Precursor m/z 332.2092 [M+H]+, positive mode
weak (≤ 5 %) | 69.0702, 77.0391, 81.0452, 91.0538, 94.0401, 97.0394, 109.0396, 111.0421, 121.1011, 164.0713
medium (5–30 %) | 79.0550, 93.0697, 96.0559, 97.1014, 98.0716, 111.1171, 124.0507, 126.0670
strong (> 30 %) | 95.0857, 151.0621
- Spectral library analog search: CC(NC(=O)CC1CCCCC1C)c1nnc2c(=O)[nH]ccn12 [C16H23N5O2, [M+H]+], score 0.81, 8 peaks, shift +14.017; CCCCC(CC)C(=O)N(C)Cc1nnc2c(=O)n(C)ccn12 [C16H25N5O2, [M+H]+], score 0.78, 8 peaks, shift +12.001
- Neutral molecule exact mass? 331.2008
- Provide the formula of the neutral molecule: C17H25N5O2
- Calculated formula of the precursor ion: C17H26N5O2+
- Which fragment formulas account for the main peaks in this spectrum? 151.0621 C6H7N4O+; 111.1171 C8H15+; 97.1014 C7H13+; 95.0857 C7H11+; 93.0697 C7H9+; 79.0550 C6H7+; 69.0702 C5H9+
- Which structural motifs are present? amide
- Structure, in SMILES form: n1(C)ccn2c(CN(C)C(=O)CC3CCCCC3C)nnc2c1=O
- What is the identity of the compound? N-methyl-N-({7-methyl-8-oxo-7H,8H-[1,2,4]triazolo[4,3-a]pyrazin-3-yl}methyl)-2-(2-methylcyclohexyl)acetamide
- Which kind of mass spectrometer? Bruker timsTOF Pro 2
- CE: 60 eV
- Collision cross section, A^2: 183.8
